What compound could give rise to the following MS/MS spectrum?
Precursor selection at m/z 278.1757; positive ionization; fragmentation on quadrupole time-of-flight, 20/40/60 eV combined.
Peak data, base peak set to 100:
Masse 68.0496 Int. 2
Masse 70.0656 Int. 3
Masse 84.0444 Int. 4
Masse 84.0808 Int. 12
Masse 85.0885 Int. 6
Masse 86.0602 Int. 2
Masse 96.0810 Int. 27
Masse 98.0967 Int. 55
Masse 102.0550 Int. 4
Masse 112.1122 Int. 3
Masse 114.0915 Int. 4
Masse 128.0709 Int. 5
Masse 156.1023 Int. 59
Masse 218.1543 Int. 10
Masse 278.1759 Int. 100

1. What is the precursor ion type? [M+H]+
2. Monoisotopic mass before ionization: 277.1678
3. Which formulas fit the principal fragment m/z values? 156.1023 C8H14NO2+, 98.0967 C6H12N+, 96.0810 C6H10N+
4. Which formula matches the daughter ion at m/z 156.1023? C8H14NO2+
5. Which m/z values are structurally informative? 84.0808 = tetrahydropyridinium (piperidine type)
6. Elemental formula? C16H23NO3
7. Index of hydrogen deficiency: 6
8. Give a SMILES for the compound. Cc1cccc(C)c1OC1CCN(CCC(=O)O)CC1
